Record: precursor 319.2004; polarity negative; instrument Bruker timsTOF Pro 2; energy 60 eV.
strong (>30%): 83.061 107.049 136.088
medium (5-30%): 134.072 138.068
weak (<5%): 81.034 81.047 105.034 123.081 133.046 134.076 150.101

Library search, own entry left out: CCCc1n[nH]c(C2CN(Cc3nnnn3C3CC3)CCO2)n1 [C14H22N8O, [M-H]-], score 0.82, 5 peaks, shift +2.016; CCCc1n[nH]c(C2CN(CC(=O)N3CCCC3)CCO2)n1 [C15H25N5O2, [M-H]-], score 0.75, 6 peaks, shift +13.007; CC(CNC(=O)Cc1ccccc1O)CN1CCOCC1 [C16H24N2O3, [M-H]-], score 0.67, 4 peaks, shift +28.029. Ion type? [M-H]-. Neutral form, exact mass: 320.2073. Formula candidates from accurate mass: C14H24N8O (+1.2 ppm), C18H28N2O3 (-7.2 ppm), C16H33ClN2S (+7.4 ppm), C11H28N8OS (-9.4 ppm), C14H29FN4OS (+9.6 ppm); 15 CHNOPSFCl formulas within 10 ppm. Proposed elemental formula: C14H24N8O. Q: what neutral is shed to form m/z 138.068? C8H15N5. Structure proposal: CCCc1n[nH]c(C2CN(Cc3nnnn3CCC)CCO2)n1.
